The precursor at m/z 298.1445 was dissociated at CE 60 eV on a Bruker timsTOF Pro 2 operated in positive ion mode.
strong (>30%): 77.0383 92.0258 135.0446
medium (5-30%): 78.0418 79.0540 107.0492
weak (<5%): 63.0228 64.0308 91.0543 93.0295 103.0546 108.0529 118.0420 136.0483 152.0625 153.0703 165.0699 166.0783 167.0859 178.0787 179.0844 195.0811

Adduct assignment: [M+H]+. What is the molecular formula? C18H19NO3. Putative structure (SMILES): COc1ccc(C(=O)N2CCOC(c3ccccc3)C2)cc1. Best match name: 4-(4-methoxybenzoyl)-2-phenylmorpholine.
